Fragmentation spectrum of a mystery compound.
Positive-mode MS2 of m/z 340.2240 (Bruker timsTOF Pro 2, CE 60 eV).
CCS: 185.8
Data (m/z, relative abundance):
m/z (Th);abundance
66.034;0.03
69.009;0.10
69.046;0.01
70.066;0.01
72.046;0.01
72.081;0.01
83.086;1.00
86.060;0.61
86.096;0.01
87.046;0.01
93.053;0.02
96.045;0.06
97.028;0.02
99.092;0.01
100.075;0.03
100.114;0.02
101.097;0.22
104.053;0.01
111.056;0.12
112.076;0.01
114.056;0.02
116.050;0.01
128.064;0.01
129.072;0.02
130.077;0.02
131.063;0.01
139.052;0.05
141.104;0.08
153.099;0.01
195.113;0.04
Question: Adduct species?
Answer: [M+H]+
Question: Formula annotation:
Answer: C17H29N3O4
Question: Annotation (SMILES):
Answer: CC(C)(C)c1noc(CCCC(=O)NC(C)(C)C(C)(C)C(=O)O)n1
